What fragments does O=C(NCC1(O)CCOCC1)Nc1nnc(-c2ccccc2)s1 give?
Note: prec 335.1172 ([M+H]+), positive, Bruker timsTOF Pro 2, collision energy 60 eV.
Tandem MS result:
69.009; 35
75.002; 297
77.039; 214
92.050; 37
97.065; 47
100.981; 36
103.043; 264
104.050; 1000
109.011; 57
119.061; 119
121.011; 55
136.022; 353
145.039; 37
161.017; 163
178.044; 327
204.023; 220
